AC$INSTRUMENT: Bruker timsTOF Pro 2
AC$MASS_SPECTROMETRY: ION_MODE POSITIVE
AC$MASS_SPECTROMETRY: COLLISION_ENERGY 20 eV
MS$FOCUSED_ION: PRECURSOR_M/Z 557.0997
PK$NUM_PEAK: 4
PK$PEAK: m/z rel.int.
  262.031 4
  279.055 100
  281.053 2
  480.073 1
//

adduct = [2M+H]+
formula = C11H10N4O3S
precursor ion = C22H21N8O6S2+
